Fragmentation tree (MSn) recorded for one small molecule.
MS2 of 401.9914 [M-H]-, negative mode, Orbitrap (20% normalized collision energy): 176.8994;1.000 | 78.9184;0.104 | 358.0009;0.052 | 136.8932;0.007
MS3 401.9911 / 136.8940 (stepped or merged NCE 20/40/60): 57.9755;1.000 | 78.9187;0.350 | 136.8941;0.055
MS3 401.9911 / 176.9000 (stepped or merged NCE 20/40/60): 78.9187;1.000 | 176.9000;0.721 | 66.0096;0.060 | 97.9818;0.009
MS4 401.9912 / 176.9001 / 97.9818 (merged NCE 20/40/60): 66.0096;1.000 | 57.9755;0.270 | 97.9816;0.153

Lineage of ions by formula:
C17H13BrN3O2S-, minus C15H13O2 gives C2BrN3S-
FORMULA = C17H14BrN3O2S
NAME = Lesinurad
SMILES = O=C(O)CSc1nnc(Br)n1-c1ccc(C2CC2)c2ccccc12
